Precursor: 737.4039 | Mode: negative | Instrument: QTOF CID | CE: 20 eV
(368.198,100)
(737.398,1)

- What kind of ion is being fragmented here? [2M-H]-
- Anyone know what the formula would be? C21H27N3O3
- What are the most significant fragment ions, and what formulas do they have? 368.198 C21H26N3O3-
